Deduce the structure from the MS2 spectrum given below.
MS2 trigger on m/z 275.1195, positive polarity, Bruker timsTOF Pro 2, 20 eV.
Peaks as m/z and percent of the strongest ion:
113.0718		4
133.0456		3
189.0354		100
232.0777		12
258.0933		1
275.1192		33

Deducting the [M+H]+ adduct from the precursor gives 275.1195 - 1.0073 = 274.1122 Da.
At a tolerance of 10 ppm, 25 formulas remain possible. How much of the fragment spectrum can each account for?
C6H17F2N6O2P +1.3 ppm, 100%
C15H15FN2O2 +1.7 ppm, 100%
C18H14N2O +5.9 ppm, 98%
C8H12F2N8O +7.3 ppm, 100%
Candidates C15H15FN2O2 and C8H12F2N8O explain the spectrum equally; C15H15FN2O2 is correct (+1.7 ppm, RDBE 9).
The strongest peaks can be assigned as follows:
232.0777 C13H11FNO2+, loss of C2H5N
189.0354 C11H6FO2+, loss of C4H10N2
113.0718 C5H9N2O+, loss of C10H7FO
Matched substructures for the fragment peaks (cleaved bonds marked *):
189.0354 *C(=O)c1ccc(-c2ccc(F)cc2)o1
113.0718 *C(=O)N1CCNCC1
The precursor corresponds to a C15H15FN2O2 species with structure O=C(c1ccc(-c2ccc(F)cc2)o1)N1CCNCC1.
Isomeric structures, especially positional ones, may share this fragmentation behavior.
